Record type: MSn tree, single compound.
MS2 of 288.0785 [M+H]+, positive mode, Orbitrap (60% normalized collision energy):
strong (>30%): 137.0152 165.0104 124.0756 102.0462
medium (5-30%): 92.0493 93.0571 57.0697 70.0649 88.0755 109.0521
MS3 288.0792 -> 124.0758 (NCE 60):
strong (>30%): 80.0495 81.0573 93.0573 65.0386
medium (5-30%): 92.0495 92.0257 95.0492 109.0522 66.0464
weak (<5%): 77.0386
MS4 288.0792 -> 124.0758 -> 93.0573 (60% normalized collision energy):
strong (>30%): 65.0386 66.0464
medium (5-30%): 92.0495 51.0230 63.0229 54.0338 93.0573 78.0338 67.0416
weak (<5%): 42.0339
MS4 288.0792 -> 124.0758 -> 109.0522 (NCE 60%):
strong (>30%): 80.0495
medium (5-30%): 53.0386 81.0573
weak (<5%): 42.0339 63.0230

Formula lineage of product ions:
C16H15ClNO2+ -(C9H5ClO)-> C7H10NO+ -(CH3O)-> C6H7N+
C16H15ClNO2+ -(C9H5ClO)-> C7H10NO+ -(CH3)-> C6H7NO+
formula: C16H14ClNO2
class: Cinnamic acids and derivatives / Cinnamic acid amides
smiles: COc1cccc(NC(=O)C=Cc2ccc(Cl)cc2)c1
